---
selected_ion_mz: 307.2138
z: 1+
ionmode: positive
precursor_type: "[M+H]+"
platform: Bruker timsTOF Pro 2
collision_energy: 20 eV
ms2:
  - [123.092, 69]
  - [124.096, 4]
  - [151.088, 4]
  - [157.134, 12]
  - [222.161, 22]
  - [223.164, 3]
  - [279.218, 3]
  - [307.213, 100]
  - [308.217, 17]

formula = C16H26N4O2
smiles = CCC1C(=O)N(CC)CCN1C(=O)C(C)c1c(C)n[nH]c1C
